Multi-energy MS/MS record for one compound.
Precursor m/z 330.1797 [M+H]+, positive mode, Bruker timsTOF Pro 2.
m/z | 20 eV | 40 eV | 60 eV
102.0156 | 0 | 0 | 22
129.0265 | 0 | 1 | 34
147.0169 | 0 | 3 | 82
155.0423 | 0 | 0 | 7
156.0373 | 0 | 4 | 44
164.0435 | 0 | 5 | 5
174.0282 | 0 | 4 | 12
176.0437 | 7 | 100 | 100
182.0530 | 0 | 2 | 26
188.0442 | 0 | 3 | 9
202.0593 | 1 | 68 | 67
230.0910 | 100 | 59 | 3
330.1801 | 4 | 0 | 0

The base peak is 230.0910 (C10H11F3N3+) when the collision energy is low and 176.0437 (C6H5F3N3+) when it is high.
1. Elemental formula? C16H22F3N3O
2. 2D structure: FC(F)(F)c1ccnc(N2CCC(OCC3CCCC3)CC2)n1
